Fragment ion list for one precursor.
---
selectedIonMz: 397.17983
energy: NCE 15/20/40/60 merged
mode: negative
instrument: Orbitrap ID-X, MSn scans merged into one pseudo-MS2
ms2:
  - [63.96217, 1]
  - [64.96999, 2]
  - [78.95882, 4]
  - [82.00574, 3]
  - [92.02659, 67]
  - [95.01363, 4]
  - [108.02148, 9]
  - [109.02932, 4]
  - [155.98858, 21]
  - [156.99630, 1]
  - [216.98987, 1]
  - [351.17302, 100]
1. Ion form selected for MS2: [M+HCOO]-
2. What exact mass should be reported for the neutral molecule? 352.1821
3. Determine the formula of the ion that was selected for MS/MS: C19H29N2O5S-
4. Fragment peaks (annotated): 351.17302 C18H27N2O3S-, 155.98858 C6H4O3S-, 92.02659 C6H4O-
5. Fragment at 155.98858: C6H4O3S-
6. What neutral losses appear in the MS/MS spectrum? CH2O2 (formic acid from the adduct) to 351.17302
7. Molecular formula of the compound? C18H28N2O3S
8. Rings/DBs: 6
9. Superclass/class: Benzene and substituted derivatives / Benzenesulfonamides
10. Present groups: phenol, tertiary amine, sulfonamide, benzene ring, piperidine, pyrrolidine
11. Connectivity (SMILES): CC1CCN(CCC2CCCN2S(=O)(=O)c2cccc(O)c2)CC1
